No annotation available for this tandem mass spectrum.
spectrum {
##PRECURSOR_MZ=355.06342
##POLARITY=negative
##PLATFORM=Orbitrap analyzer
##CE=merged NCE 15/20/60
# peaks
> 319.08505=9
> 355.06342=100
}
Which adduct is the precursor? [M+Cl]-. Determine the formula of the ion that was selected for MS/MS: C16H17Cl2N2O3-. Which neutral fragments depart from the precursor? ClH (hydrogen chloride) to 319.08505. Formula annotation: C16H17ClN2O3. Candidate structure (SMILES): O=C(Cc1ccc(Cl)cc1)NCCCNC(=O)c1ccco1. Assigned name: N-(3-{[(4-chlorophenyl)acetyl]amino}propyl)furan-2-carboxamide.
